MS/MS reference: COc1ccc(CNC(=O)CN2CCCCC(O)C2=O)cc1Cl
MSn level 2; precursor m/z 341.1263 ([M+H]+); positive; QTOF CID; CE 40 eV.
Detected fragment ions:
strong (>30%): 114.0919 [C6H12NO+] 142.0871 [C7H12NO2+] 155.0263 [C8H8ClO+]
medium (5-30%): 85.0657 [C5H9O+] 105.0336 [C7H5O+] 170.0822 [C8H12NO3+]
weak (<5%): 77.0384 [C6H5+]
CCS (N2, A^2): 181.5
